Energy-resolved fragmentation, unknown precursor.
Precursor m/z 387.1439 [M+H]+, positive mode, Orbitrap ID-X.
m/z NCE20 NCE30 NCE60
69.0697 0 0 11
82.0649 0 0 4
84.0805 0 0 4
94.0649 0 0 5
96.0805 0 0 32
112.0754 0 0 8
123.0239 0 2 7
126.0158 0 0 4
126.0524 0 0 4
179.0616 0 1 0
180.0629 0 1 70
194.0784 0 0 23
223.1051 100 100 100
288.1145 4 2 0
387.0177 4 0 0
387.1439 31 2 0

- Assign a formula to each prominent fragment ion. 223.1051 C9H14F3N2O+; 194.0784 C8H11F3NO+; 180.0629 C7H9F3NO+; 96.0805 C6H10N+; 69.0697 C5H9+
- Formula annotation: C17H18F4N4O2
- Molecular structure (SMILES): O=C(NCC(F)(F)F)C1CCN(Cc2noc(-c3ccc(F)cc3)n2)CC1
